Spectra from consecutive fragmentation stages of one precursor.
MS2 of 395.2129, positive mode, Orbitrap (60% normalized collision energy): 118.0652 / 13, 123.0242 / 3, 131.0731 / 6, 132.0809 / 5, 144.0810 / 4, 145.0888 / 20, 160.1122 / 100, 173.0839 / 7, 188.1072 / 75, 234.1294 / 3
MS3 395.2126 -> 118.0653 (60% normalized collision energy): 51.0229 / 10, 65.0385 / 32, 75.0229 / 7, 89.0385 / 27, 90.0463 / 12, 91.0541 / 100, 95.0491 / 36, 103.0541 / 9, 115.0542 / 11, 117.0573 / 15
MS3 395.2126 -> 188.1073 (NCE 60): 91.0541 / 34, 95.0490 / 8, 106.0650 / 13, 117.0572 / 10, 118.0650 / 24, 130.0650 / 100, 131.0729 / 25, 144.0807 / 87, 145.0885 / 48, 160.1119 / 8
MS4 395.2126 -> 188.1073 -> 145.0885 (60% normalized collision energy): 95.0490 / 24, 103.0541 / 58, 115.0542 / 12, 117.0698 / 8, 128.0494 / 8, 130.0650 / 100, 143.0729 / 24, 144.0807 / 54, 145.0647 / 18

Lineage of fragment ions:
C24H28FN2O2+ -(C16H20FNO2)-> C8H8N+
C24H28FN2O2+ -(C12H14FNO)-> C12H14NO+ -(C2H3O)-> C10H11N+
Adduct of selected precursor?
[M+H]+
Empirical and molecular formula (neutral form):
C24H27FN2O2
Connectivity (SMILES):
CC1(C)C(=O)N(CCN2CCC(C(=O)c3ccc(F)cc3)CC2)c2ccccc21
